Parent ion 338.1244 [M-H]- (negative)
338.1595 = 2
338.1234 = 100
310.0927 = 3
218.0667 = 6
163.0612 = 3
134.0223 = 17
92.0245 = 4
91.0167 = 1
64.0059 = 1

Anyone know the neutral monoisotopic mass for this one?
339.1331
Molecular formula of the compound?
C17H17N5O3
Write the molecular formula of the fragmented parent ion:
C17H16N5O3-
Main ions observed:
218.0667 C9H8N5O2-; 163.0612 C7H7N4O-; 134.0223 C5H2N4O-
Structure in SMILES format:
CCOc1nccn2c(CNC(=O)c3ccc(C(C)=O)cc3)nnc12
Which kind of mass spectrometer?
Orbitrap ID-X
CE:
NCE 20%
